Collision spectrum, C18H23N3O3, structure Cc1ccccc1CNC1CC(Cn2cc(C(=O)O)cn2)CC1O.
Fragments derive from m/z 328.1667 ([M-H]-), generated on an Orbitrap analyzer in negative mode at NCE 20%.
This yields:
44.9978 3 | 67.0298 87 | 155.0822 2 | 163.0874 3 | 176.0828 3 | 264.1505 8 | 284.1768 8 | 328.1666 100
